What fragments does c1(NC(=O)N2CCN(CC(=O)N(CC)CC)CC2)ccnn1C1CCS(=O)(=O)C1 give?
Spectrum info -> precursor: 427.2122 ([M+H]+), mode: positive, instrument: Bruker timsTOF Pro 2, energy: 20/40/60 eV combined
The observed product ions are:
427.2133/6 (C18H31N6O4S+)
326.1292/10 (C13H20N5O3S+)
228.0445/28
200.1771/100 (C10H22N3O+)
119.0170/12 (C4H7O2S+)
110.0357/9 (C4H4N3O+)
99.0925/31 (C5H11N2+)
CCS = 199.8
